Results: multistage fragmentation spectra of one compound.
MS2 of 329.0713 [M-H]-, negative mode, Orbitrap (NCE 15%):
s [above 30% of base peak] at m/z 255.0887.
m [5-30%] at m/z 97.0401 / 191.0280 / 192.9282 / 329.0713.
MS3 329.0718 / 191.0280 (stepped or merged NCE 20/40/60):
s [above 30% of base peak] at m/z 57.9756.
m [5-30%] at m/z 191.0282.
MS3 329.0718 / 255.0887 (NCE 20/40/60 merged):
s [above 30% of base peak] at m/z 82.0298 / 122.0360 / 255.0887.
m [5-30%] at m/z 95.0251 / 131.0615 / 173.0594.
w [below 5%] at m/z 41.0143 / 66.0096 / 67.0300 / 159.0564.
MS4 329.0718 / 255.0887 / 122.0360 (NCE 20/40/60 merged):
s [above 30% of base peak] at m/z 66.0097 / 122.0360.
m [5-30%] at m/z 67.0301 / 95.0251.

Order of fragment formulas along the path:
C15H13N4O3S-, minus C6H6N2O2 gives C9H7N2OS-
Predicted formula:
C15H14N4O3S
Give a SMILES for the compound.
n1nc(SCC(=O)Nc2cc(C)on2)oc1-c1ccccc1C
